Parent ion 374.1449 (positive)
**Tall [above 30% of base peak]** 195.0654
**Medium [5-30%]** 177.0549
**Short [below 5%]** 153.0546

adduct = [M+NH4]+
formula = C16H20O9
precursor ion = C16H24NO9+
fragments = 195.0654 C10H11O4+; 177.0549 C10H9O3+
class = Organic oxygen compounds > Organooxygen compounds > Carbohydrates and carbohydrate conjugates
smiles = COc1ccc(C=CC(=O)O)c(OC2OC(CO)C(O)C(O)C2O)c1
instrument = Orbitrap ID-X
collision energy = NCE 15%
